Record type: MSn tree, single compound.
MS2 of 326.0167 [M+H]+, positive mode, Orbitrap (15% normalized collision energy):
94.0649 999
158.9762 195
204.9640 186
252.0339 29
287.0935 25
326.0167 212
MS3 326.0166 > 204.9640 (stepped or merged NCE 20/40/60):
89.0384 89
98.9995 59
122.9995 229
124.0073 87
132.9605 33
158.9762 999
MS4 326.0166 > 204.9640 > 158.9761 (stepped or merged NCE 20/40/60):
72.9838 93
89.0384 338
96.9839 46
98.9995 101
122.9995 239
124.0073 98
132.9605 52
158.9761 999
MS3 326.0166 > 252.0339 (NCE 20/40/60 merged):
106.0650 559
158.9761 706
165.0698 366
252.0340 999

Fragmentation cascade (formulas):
C15H14Cl2NOS+ -(C7H7NO)-> C8H7Cl2S+ -(CH2S)-> C7H5Cl2+
Question: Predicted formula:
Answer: C15H13Cl2NOS
Question: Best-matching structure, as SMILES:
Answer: O=C(CSCc1c(Cl)cccc1Cl)Nc1ccccc1
